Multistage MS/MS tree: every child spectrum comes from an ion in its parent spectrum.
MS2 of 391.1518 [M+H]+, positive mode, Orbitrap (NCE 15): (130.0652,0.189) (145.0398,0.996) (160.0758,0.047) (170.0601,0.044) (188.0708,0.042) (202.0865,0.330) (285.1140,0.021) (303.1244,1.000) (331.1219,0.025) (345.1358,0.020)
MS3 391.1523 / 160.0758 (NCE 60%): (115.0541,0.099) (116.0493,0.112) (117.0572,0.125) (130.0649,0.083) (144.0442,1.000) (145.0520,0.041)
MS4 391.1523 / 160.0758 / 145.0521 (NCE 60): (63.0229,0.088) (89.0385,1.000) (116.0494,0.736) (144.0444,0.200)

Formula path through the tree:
C20H19N6O3+, minus C10H9N5O2 gives C10H10NO+, minus CH3 gives C9H7NO+
{"formula": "C20H18N6O3", "class": "Benzoic acids and derivatives", "smiles": "[nH]1cc(CC(NC(=O)c2cccc(-n3cnnn3)c2)C(=O)OC)c2ccccc12"}
